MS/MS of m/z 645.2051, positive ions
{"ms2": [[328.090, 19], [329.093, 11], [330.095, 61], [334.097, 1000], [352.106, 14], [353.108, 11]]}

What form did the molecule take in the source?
[2M+Na]+
Which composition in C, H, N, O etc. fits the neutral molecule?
C17H14FN3O2
RDB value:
12
Instrument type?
Bruker timsTOF Pro 2
Which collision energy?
20 eV
Collision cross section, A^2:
248.4
